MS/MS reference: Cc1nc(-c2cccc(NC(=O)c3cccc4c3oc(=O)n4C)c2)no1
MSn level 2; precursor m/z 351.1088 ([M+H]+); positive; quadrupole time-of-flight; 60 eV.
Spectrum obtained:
65.039  103
90.034  47 (C6H4N+)
92.050  131 (C6H6N+)
93.033  75
120.045  1000 (C7H6NO+)
148.040  175 (C8H6NO2+)
176.035  508 (C9H6NO3+)
